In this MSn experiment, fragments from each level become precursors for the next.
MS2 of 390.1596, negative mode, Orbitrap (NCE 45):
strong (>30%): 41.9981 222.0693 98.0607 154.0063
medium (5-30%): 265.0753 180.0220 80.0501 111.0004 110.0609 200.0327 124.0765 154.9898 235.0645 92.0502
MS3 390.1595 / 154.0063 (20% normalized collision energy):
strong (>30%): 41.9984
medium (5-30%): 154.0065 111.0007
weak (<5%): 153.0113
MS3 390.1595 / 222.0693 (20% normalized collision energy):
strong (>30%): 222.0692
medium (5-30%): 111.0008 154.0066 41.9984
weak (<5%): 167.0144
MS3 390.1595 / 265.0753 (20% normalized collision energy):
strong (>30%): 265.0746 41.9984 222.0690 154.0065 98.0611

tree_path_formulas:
C20H25ClN3O3-, minus C13H20N2O2 gives C7H5ClNO-
C20H25ClN3O3-, minus C8H12N2O2 gives C12H13ClNO-
C20H25ClN3O3-, minus C7H11NO gives C13H14ClN2O2-
Note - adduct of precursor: [M-H]-
Which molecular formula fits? C20H26ClN3O3
Output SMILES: CC(C)N1CC(NC(=O)C2CCCN(C(=O)c3ccc(Cl)cc3)C2)CC1=O
